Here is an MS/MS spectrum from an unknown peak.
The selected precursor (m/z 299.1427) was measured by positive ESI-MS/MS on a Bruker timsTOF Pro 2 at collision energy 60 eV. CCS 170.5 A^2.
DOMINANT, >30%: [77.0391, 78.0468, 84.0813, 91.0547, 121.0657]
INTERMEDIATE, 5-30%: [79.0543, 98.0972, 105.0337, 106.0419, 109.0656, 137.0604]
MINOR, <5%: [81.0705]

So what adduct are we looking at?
[M+H]+
Neutral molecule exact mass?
298.1351
Proposed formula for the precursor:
C14H23N2O3S+
Dominant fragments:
121.0657 C8H9O+; 91.0547 C7H7+; 84.0813 C5H10N+; 78.0468 C6H6+; 77.0391 C6H5+
State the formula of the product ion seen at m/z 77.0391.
C6H5+
Anyone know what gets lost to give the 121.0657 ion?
C6H14N2O2S
Indicative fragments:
84.0813 = tetrahydropyridinium (piperidine type); 77.0391 = phenyl
So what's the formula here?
C14H22N2O3S
Index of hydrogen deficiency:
5
Groups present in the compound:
methoxy, secondary amine, sulfonamide, benzene ring, piperidine
Annotation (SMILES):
COc1ccc(S(=O)(=O)NCC2CCCCN2)c(C)c1
